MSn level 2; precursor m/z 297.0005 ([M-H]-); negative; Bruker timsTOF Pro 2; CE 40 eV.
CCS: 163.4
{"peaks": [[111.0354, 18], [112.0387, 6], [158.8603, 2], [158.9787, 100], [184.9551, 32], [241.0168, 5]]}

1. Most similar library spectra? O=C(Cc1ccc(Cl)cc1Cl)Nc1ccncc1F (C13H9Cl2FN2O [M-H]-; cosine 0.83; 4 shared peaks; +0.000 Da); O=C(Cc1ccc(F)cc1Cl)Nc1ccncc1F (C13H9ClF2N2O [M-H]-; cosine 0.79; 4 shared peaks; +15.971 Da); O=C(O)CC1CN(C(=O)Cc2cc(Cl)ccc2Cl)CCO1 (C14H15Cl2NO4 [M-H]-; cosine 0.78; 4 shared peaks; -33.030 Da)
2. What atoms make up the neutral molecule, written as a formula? C13H9Cl2FN2O
3. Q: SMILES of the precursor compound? O=C(Cc1cc(Cl)ccc1Cl)Nc1ccncc1F
4. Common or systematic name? 2-(2,5-dichlorophenyl)-N-(3-fluoropyridin-4-yl)acetamide
